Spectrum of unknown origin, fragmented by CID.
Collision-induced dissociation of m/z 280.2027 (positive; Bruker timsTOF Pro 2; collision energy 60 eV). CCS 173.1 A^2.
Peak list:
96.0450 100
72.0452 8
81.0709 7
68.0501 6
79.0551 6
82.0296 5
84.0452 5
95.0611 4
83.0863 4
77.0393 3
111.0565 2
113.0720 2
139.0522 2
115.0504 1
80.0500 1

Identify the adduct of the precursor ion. [M+H]+. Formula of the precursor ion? C15H26N3O2+. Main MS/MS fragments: 96.0450 C5H6NO+; 81.0709 C6H9+; 79.0551 C6H7+; 72.0452 C3H6NO+; 68.0501 C4H6N+. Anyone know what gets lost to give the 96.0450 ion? C10H20N2O. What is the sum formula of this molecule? C15H25N3O2. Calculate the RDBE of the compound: 5. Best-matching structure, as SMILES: Cc1cc(CNC(=O)NCC2CCCCCCC2)on1. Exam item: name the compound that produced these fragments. 1-(cyclooctylmethyl)-3-[(3-methyl-1,2-oxazol-5-yl)methyl]urea.
